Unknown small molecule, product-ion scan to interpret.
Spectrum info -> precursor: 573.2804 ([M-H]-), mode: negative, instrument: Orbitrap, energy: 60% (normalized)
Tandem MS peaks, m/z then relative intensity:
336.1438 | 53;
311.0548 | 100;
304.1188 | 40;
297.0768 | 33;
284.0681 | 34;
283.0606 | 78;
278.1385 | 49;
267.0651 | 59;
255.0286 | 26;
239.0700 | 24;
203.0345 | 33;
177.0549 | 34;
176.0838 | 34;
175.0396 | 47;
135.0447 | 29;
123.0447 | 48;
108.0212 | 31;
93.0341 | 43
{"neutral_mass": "574.2890", "precursor_ion": "C30H41N2O9-", "fragments": "336.1438 C17H22NO6-, 283.0606 C16H11O5-, 267.0651 C16H11O4-", "formula": "C30H42N2O9", "rdbe": "11", "class": "Benzene and substituted derivatives / Benzophenones", "groups": "amide, ketone, phenol, methoxy, tertiary amine, benzene ring, morpholine", "smiles": "CCc1c(O)cc(O)c(C(=O)c2ccc(OCCN3CCOCC3)c(OC)c2)c1CC(=O)N(CCOC)CCOC"}
